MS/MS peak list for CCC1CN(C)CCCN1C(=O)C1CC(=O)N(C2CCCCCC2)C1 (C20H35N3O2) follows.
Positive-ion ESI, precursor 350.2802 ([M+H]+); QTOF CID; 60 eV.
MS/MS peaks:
strong (>30%): 140.0711 84.0446 126.0918 112.0396 97.1015 98.0968
medium (5-30%): 86.0963 84.0808 126.0555 126.1281 143.1543 98.0603 72.0810 110.0964 183.1132 100.1125 112.1127 155.0825 112.0998 96.0807
